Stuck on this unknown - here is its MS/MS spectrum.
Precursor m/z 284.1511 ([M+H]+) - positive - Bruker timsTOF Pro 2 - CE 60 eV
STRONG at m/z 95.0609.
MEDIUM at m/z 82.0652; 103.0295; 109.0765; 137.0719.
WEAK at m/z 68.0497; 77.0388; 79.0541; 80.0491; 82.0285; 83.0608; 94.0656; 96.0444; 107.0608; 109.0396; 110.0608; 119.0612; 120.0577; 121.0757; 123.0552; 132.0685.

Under [M+H]+, neutral M equals 284.1511 - 1.0073 = 283.1438 Da.
16 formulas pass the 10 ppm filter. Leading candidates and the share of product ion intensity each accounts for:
C15H17N5O +1.8 ppm, 100%
C12H18FN5O2 -2.2 ppm, 100%
C13H22N3O2P -4.0 ppm, 100%
C14H22ClN3O -4.6 ppm, 95%
C10H17F4N5 +6.4 ppm, 82%
Candidate C15H17N5O preferred (+1.8 ppm, RDBE 10); candidates such as C12H18FN5O2 achieve the same coverage only with more heteroatom kinds.
Formulas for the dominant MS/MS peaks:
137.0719 C7H9N2O+, loss of C8H9N3
109.0765 C6H9N2+, loss of C9H9N3O
103.0295 C6H3N2+, loss of C9H15N3O
95.0609 C5H7N2+, loss of C10H11N3O
83.0608 C4H7N2+, loss of C11H11N3O
82.0652 C5H8N+, loss of C10H10N4O
68.0497 C4H6N+, loss of C11H12N4O
Fragment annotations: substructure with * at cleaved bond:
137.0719 *CCOC(*)c1cnn(C)c1
103.0295 *c1ccc(C#N)cn1
95.0609 *C(*)c1cnn(C)c1
83.0608 *c1cnn(C)c1
Note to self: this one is Cn1cc(C2OCCCC2Nc2ccc(C#N)cn2)cn1, C15H17N5O.
